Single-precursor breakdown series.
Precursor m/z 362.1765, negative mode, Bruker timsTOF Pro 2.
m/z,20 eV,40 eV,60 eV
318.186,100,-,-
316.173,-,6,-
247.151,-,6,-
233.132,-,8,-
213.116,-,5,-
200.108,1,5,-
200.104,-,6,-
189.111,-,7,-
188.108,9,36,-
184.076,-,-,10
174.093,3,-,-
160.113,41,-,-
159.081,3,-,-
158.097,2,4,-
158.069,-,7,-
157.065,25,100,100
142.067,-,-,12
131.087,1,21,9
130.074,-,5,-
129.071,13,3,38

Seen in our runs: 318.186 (C22H24NO-) tops the low-energy scan, 157.065 (C11H9O-) tops the high-energy scan.
Precursor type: [M-H]-. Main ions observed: 318.186 C22H24NO-; 188.108 C12H14NO-; 184.076 C12H10NO-; 160.113 C11H14N-; 157.065 C11H9O-; 142.067 C10H8N-; 131.087 C10H11-; 129.071 C10H9-. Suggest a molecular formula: C23H25NO3. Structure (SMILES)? Cc1ccccc1C1CC1C(=O)N1CCC(C(=O)O)(c2ccccc2)CC1.
